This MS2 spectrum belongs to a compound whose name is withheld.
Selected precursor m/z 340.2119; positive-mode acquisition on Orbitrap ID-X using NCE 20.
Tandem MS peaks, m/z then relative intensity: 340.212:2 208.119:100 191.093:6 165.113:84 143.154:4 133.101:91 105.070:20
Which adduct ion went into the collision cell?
[M+H]+
Molecular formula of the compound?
C19H25N5O
Structure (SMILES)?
C(=O)(NC(CC)c1ccc(C)cc1)N1CCN(c2cccnn2)CC1
